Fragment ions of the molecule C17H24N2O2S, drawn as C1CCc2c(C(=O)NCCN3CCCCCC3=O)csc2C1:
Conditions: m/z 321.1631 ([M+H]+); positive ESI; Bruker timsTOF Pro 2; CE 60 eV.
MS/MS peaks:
[[91.055, 16] [97.011, 44] [103.055, 34] [104.062, 17] [135.027, 19] [137.042, 57] [140.107, 22] [165.037, 100]]
CCS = 180.5
